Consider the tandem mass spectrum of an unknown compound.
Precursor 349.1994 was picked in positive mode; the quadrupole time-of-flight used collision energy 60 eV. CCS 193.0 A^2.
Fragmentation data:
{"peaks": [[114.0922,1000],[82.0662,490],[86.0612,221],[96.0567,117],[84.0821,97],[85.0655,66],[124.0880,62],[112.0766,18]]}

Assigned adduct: [M+H]+. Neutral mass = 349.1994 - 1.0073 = 348.1921 Da.
Neutral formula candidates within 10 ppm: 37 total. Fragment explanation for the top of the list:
C16H24N6O3 +3.3 ppm, 100%
C15H28N2O7 +7.1 ppm, 100%
C21H24N4O -8.3 ppm, 100%
C16H24N6O3 or C15H28N2O7? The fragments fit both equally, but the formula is C16H24N6O3 (+3.3 ppm, RDBE 8).
So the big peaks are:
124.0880 C6H10N3+, loss of C10H15N3O3
114.0922 C6H12NO+, loss of C10H13N5O2
96.0567 C4H6N3+, loss of C12H19N3O3
86.0612 C4H8NO+, loss of C12H17N5O2
85.0655 C5H9O+, loss of C11H16N6O2
84.0821 C5H10N+, loss of C11H15N5O3
82.0662 C5H8N+, loss of C11H17N5O3
In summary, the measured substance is o1cc(C(=O)NCc2nn(CC)nc2C)nc1CN1CCC(OC)C1, of composition C16H24N6O3.
